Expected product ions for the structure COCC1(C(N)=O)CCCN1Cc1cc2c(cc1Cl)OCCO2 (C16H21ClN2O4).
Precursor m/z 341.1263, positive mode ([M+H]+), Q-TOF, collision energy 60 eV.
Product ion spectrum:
| m/z | rel. int. | ion |
|---|---|---|
| 74.016 | 4 | C6H2+ |
| 75.023 | 9 | C6H3+ |
| 91.055 | 21 | C7H7+ |
| 102.047 | 3 | C8H6+ |
| 111.000 | 29 | C6H4Cl+ |
| 120.057 | 2 |  |
| 125.016 | 2 | C7H6Cl+ |
| 127.032 | 10 | C7H8Cl+ |
| 129.011 | 3 | C6H6ClO+ |
| 138.996 | 13 | C7H4ClO+ |
| 155.027 | 21 | C8H8ClO+ |
| 157.006 | 100 | C7H6ClO2+ |
| 165.011 | 11 | C9H6ClO+ |
| 183.022 | 78 | C9H8ClO2+ |
